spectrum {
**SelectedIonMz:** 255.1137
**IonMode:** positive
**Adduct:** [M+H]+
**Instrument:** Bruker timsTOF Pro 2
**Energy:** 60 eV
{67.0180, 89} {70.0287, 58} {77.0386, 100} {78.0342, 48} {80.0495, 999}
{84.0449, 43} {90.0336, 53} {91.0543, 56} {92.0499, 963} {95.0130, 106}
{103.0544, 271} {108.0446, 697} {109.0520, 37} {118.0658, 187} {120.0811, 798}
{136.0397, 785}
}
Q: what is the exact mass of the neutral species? 254.1055. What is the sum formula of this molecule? C15H14N2O2. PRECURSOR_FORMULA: C15H15N2O2+. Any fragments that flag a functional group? 91.0543 = benzyl/tropylium; 77.0386 = phenyl. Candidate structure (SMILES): Cc1cc(=O)c(C(=O)N2CCc3ccccc32)c[nH]1. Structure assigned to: 5-(2,3-dihydro-1H-indole-1-carbonyl)-2-methyl-1,4-dihydropyridin-4-one.
